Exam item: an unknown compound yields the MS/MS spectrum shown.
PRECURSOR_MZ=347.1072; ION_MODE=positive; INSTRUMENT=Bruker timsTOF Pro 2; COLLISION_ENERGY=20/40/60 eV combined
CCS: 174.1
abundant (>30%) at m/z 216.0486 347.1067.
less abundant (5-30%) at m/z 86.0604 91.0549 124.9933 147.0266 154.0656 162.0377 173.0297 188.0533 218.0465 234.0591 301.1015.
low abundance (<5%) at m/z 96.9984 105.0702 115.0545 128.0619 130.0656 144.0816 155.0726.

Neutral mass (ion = [M+H]+): 347.1072 - 1.0073 = 346.0999 Da.
Searched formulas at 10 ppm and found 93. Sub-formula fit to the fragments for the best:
C10H24ClN4O3PS +1.1 ppm, 79%
C9H20ClFN6O3S +2.6 ppm, 73%
C11H17F3N2O7 +3.3 ppm, 79%
C17H18N2O4S +3.5 ppm, 93%
C15H15FN6OS -3.7 ppm, 82%
Formula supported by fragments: C17H18N2O4S, +3.5 ppm, RDBE 10.
Product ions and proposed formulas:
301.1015 C16H17N2O2S+, loss of formic acid (or H2O + CO) (CH2O2)
216.0486 C12H10NOS+, loss of C5H9NO3
188.0533 C11H10NS+, loss of C6H9NO4
124.9933 C5H3NOS+, loss of C12H16NO3
96.9984 C4H3NS+, loss of C13H16NO4
91.0549 C7H7+, loss of C10H12N2O4S; benzyl/tropylium
86.0604 C4H8NO+, loss of C13H11NO3S
Annotated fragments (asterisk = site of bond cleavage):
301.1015 *C1COCCN1C(=O)c1csc(CCc2ccccc2)n1
216.0486 *C(=O)c1csc(CCc2ccccc2)n1
188.0533 *c1csc(CCc2ccccc2)n1
124.9933 *Cc1nc(C(*)=O)cs1
The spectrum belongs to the C17H18N2O4S compound O=C(O)C1COCCN1C(=O)c1csc(CCc2ccccc2)n1.
